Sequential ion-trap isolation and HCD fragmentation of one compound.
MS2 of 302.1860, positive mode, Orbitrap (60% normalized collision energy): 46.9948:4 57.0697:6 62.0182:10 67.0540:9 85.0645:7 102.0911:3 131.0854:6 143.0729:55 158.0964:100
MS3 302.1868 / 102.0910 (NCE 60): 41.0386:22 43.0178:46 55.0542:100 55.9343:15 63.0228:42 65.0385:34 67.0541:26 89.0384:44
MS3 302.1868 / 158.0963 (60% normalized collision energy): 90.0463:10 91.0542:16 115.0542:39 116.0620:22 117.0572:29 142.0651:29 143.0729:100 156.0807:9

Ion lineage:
C17H24N3O2+, minus C12H12N2O gives C5H12NO+
C17H24N3O2+, minus C6H12N2O2 gives C11H12N+
Precursor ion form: [M+H]+
Which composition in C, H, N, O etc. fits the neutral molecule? C17H23N3O2
Suggested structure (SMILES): C1(NC(=O)NCCc2c[nH]c3cccc(C)c23)CCOCC1
